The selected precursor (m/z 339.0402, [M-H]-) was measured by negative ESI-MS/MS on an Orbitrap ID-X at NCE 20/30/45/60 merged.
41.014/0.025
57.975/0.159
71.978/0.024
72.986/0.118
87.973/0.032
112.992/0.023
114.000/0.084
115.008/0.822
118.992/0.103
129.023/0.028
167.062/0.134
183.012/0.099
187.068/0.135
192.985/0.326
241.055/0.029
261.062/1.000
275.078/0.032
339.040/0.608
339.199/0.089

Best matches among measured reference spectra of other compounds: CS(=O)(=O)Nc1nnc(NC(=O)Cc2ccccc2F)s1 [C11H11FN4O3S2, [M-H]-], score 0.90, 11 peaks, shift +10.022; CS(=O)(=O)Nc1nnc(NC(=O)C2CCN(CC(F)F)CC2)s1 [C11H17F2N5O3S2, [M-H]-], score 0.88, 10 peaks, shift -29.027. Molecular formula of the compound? C10H14F2N4O3S2. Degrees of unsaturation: 5. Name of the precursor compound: 3,3-difluoro-N-(5-methanesulfonamido-1,3,4-thiadiazol-2-yl)cyclohexane-1-carboxamide. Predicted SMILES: CS(=O)(=O)Nc1nnc(NC(=O)C2CCCC(F)(F)C2)s1.
